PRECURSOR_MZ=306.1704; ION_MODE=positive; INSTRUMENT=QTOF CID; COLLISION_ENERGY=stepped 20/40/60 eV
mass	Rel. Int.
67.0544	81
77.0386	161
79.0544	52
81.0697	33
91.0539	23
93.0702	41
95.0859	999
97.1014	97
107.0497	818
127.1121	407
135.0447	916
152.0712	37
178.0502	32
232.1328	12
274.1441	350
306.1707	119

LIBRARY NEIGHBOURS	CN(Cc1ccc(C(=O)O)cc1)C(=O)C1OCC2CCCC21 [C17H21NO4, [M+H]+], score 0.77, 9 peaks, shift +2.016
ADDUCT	[M+H]+
FORMULA	C17H23NO4
SMILES	OC(=O)c1ccc(CNC(=O)C(OC)C2CCCCC2)cc1
